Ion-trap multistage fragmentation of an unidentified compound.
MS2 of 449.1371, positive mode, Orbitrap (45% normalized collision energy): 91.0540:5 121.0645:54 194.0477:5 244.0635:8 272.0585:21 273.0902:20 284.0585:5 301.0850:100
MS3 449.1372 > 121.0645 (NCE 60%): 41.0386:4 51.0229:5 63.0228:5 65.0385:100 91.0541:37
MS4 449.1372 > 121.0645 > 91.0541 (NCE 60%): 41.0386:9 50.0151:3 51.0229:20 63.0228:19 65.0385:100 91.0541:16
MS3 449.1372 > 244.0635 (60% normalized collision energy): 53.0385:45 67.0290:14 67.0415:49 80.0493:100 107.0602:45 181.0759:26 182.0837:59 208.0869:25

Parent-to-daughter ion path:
C24H22ClN4O3+ -(C16H13ClN4O2)-> C8H9O+ -(CH2O)-> C7H7+
C24H22ClN4O3+ -(C11H11NO3)-> C13H11ClN3+
ADDUCT	[M+H]+
FORMULA	C24H21ClN4O3
SMILES	COc1ccccc1CC(=O)N1CCc2c(nc3cc(-c4ccccc4Cl)[nH]n3c2=O)C1
